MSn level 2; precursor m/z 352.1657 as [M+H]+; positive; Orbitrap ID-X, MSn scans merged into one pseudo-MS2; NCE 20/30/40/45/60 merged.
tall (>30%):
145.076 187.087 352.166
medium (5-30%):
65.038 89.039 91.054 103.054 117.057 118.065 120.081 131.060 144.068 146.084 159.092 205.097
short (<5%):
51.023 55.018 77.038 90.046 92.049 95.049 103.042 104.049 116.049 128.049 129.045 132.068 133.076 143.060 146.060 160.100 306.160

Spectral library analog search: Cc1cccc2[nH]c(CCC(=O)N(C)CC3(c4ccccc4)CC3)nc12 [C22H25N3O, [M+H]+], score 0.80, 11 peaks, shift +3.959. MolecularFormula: C20H21N3O3. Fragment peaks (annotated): 187.087 C11H11N2O+, 159.092 C10H11N2+, 145.076 C9H9N2+, 120.081 C8H10N+, 91.054 C7H7+. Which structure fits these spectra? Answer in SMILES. Cn1cnc2cc(CCC(=O)NC(Cc3ccccc3)C(=O)O)ccc21. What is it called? (S)-2-(3-(1-methyl-1H-benzo(d)imidazol-5-yl)propanamido)-3-phenylpropanoic acid.
